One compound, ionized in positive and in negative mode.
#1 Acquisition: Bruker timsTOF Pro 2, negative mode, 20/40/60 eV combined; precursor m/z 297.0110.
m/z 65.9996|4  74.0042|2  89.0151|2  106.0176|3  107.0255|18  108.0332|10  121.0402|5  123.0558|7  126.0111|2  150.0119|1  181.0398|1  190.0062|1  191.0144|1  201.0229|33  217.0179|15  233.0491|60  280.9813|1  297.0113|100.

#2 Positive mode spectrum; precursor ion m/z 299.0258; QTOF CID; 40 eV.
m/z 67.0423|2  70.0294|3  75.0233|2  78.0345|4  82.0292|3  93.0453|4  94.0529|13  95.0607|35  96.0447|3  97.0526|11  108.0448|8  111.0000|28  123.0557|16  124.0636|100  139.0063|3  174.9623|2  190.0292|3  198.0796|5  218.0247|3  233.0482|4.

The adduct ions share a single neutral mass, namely 298.0183 from 297.0110 as [M-H]-; 298.0185 from 299.0258 as [M+H]+.
1. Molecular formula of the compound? C12H11ClN2O3S
2. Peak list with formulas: from the [M+H]+ precursor, 124.0636 C6H8N2O+, 123.0557 C6H7N2O+, 111.0000 C6H4Cl+, 95.0607 C5H7N2+, 94.0529 C5H6N2+
3. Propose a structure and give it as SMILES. COc1ccnc(NS(=O)(=O)c2ccc(Cl)cc2)c1
4. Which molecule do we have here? 4-chloro-N-(4-methoxypyridin-2-yl)benzene-1-sulfonamide
